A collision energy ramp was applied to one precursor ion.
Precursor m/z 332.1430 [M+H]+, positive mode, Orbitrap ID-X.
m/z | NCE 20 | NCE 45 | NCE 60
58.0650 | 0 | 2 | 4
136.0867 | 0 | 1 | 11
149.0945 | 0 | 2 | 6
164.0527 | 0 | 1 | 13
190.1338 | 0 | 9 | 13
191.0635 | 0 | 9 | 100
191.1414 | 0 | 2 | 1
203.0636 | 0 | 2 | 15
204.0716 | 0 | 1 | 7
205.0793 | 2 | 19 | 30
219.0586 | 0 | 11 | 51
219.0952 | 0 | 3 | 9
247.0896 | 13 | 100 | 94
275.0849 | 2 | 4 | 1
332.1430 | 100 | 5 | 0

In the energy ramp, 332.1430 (C17H22N3O2S+) starts as the base peak and 191.0635 (C10H11N2S+) ends as it.
MS2 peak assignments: 247.0896 C13H15N2OS+; 219.0586 C11H11N2OS+; 205.0793 C11H13N2S+; 203.0636 C11H11N2S+; 191.0635 C10H11N2S+; 164.0527 C9H10NS+. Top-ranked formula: C17H21N3O2S. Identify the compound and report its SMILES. c12nc(N3CCOC(C(=O)NC4CC4)C3)sc1cccc2CC.
